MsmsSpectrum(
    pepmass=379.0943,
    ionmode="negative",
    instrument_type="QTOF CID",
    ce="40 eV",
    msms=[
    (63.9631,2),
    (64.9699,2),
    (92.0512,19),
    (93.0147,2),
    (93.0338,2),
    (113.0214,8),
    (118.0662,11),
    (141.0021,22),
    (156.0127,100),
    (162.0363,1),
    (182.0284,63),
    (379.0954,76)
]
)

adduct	[M-H]-
formula	C18H18F2N2O3S
smiles	O=C(c1ccc(F)cc1F)N1CCC(NS(=O)(=O)c2ccccc2)CC1
